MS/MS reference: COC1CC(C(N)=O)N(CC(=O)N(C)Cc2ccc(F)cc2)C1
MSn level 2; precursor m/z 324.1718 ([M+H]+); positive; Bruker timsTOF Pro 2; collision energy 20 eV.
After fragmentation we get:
over 30%	279.151
5 to 30%	157.098,247.125,324.173
up to 5%	100.077,109.046
